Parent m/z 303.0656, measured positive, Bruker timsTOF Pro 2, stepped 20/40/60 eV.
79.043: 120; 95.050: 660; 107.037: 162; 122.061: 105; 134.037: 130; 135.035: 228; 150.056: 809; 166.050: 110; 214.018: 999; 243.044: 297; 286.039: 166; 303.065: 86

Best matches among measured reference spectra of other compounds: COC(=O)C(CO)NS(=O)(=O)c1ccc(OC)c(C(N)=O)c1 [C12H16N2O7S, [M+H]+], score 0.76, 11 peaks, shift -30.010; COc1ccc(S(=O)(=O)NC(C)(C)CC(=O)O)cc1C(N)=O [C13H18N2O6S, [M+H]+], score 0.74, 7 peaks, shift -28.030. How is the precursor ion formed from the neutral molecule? [M+H]+. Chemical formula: C11H14N2O6S. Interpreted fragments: 286.039 C11H12NO6S+, 243.044 C9H11N2O4S+, 214.018 C8H8NO4S+, 150.056 C8H8NO2+, 107.037 C6H5NO+. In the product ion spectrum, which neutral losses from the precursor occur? H3N (ammonia) to 286.039. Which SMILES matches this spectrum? C(N)(=O)c1cc(S(=O)(=O)NCC(=O)OC)ccc1OC.
